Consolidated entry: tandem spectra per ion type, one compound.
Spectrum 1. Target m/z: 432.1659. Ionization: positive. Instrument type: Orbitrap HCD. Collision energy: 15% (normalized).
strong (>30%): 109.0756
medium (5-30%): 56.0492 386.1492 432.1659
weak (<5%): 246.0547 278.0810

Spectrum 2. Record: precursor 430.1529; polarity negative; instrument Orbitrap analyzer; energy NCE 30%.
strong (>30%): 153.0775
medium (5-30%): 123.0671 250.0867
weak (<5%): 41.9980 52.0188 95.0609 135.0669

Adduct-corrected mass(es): 431.1586 from 432.1659 as [M+H]+; 431.1602 from 430.1529 as [M-H]-.
- what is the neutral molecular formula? C23H21N5O4
- Major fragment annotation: from the [M-H]- precursor, 250.0867 C16H12NO2-, 153.0775 C6H9N4O-, 123.0671 C5H7N4-
- Resolved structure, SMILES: C(=O)(Nc1cccc(C#Cc2cccc(C(=O)OC)c2)c1)N1CCn2nnc(CO)c2C1
